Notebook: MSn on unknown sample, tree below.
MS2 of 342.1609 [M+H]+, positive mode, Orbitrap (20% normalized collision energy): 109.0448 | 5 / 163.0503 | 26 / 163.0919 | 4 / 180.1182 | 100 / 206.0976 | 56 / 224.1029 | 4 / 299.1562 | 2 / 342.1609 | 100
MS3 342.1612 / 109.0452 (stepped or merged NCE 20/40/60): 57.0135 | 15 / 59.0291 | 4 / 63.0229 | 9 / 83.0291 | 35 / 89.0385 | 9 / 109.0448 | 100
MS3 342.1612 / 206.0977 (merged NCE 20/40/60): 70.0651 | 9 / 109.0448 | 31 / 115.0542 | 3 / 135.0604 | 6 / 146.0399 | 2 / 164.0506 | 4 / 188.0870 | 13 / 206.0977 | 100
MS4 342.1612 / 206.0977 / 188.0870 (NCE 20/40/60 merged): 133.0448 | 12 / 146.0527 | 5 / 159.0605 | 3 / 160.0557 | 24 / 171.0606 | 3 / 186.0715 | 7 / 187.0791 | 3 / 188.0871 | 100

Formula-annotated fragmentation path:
C19H21FN3O2+, minus C12H15N3O2 gives C7H6F+
C19H21FN3O2+, minus C7H8N2O gives C12H13FNO+, minus H2O gives C12H11FN+
Proposed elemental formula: C19H20FN3O2
Putative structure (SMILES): C1CC(Cc2ccc(F)cc2)N(C(=O)Nc2ccc(C(N)=O)cc2)C1
